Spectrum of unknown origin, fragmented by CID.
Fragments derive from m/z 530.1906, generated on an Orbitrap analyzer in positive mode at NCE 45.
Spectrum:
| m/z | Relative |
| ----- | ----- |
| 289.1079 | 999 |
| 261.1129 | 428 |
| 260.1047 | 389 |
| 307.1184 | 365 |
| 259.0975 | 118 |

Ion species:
[M+H]+
Suggest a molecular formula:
C28H22F3N7O
Any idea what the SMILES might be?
Cc1cn(-c2cc(NC(=O)c3ccc(C)c(Nc4nccc(-c5cccnc5)n4)c3)cc(C(F)(F)F)c2)cn1
Give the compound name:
Nilotinib
